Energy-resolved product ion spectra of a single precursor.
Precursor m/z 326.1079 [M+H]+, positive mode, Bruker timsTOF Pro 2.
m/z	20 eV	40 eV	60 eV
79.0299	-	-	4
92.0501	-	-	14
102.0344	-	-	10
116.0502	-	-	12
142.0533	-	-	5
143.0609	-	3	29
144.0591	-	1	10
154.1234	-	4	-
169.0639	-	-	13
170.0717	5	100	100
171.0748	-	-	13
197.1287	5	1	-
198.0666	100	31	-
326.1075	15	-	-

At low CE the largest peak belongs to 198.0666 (C11H8N3O+); by high CE, 170.0717 (C10H8N3+) is largest.
{"formula": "C16H15N5OS", "smiles": "n1cccnc1Nc1cccc(C(=O)NCc2nc(C)cs2)c1"}
